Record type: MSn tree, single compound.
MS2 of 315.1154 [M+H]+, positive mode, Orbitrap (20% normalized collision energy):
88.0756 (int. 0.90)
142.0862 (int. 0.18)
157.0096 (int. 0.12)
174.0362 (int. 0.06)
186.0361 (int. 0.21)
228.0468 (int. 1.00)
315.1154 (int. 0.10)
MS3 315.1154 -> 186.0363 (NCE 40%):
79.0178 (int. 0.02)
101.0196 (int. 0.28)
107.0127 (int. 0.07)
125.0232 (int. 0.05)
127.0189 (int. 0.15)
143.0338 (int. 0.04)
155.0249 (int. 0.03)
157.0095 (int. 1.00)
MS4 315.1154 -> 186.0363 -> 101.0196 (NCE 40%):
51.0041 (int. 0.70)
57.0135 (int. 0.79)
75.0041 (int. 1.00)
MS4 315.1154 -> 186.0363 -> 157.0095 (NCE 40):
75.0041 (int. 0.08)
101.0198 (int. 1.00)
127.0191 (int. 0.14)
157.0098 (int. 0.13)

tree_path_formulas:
C14H17F2N2O4+ -(C6H11NO2)-> C8H6F2NO2+ -(C3H3NO2)-> C5H3F2+
C14H17F2N2O4+ -(C6H11NO2)-> C8H6F2NO2+ -(CH3N)-> C7H3F2O2+
1. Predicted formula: C14H16F2N2O4
2. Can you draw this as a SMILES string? O=C(NCCC(=O)N1CCOCC1)c1c(F)ccc(O)c1F
